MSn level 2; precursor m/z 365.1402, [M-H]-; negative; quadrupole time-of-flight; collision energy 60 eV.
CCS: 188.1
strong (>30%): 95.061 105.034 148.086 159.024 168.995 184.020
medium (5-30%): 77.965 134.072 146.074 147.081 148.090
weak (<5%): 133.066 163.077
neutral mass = 366.1474
formula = C15H22N6O3S
fragments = 159.024 C5H7N2O2S-, 146.074 C5H12N3S-, 95.061 C5H7N2-
smiles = COC1CC(c2nc(C3CC3)n[nH]2)N(S(=O)(=O)c2cnn(C)c2C)C1
